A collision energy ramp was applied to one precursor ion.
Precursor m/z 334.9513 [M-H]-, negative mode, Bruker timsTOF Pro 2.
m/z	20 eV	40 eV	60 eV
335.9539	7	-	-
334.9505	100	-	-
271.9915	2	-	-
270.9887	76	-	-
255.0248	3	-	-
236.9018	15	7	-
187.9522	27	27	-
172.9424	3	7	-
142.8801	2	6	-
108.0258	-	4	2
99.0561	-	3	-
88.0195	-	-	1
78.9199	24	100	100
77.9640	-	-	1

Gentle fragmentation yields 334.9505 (C10H9BrFN2O3S-) as the main ion, while stronger fragmentation makes 78.9199 (Br-) the main ion.
{"fragments": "78.9199 Br-", "formula": "C10H10BrFN2O3S", "name": "1-(2-bromo-5-fluorobenzenesulfonamido)cyclopropane-1-carboxamide", "smiles": "NC(=O)C1(NS(=O)(=O)c2cc(F)ccc2Br)CC1"}
